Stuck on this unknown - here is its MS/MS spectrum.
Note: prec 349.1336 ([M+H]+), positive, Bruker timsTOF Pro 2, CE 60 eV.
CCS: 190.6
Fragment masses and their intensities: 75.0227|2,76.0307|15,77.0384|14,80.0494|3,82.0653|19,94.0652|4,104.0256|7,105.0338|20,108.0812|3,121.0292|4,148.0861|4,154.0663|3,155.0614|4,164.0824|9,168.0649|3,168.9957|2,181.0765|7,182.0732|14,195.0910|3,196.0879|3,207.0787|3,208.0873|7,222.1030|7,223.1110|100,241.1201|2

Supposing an [M+H]+ ion, M works out to 349.1336 - 1.0073 = 348.1263 Da.
10 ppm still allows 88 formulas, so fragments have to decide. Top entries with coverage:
C16H18ClFN6 -0.7 ppm, 99%
C11H15F3N8O2 -2.0 ppm, 100%
C16H20N4O3S +2.0 ppm, 100%
Equally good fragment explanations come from C16H20N4O3S and C11H15F3N8O2. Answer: C16H20N4O3S, with +2.0 ppm error and RDBE 9.
Breaking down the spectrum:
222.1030 C14H12N3+, loss of C2H9NO3S
208.0873 C13H10N3+, loss of C3H11NO3S
164.0824 C8H10N3O+, loss of C8H11NO2S
105.0338 C7H5O+, loss of C9H16N4O2S; benzoyl
104.0256 C5H2N3+, loss of C11H19NO3S
77.0384 C6H5+, loss of C10H16N4O3S; phenyl
76.0307 C6H4+, loss of C10H17N4O3S
Substructure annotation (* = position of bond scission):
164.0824 *C(=O)Nc1cc(C2CC2)n(C)n1
105.0338 *C(=O)c1cccc(*)c1
77.0384 *c1cccc(*)c1
76.0307 *c1cccc(*)c1
Best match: CN(C)S(=O)(=O)c1cccc(C(=O)Nc2cc(C3CC3)n(C)n2)c1 [C16H20N4O3S]
